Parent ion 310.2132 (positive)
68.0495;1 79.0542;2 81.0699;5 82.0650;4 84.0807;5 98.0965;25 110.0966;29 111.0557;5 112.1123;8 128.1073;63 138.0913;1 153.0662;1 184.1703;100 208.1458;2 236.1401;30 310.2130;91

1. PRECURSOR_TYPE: [M+H]+
2. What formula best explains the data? C16H27N3O3
3. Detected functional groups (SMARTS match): amide; tertiary amine; piperidine
4. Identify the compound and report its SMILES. Cc1cc(NC(=O)C(C)N2CCC(OCC(C)C)CC2)no1
5. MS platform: Bruker timsTOF Pro 2
6. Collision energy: 20/40/60 eV combined
7. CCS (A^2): 177.7
